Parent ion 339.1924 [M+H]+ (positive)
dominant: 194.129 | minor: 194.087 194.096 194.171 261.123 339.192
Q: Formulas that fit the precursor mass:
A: C18H22N6O (-1.1 ppm), C10H24ClFN10 (-2.0 ppm), C17H26N2O5 (+2.8 ppm); 18 CHNOPSFCl formulas within 5 ppm
Q: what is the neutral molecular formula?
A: C18H22N6O
Q: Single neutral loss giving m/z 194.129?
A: C8H7N3
Q: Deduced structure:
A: CC(C)c1cc(C(=O)NCCn2cc(-c3ccccc3)nn2)n(C)n1
Q: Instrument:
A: Orbitrap ID-X
Q: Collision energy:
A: NCE 15%
